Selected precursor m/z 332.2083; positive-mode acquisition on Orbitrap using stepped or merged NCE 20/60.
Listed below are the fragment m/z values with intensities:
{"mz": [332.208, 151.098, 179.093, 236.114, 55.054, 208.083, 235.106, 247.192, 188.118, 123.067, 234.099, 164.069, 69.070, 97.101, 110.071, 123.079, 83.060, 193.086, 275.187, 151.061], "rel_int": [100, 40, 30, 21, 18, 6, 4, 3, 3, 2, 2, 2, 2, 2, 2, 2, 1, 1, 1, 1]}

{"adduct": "[M+H]+", "formula": "C17H25N5O2", "smiles": "CC1CCC(N2CCCn3c2nc2c3c(=O)n(C)c(=O)n2C)CC1"}
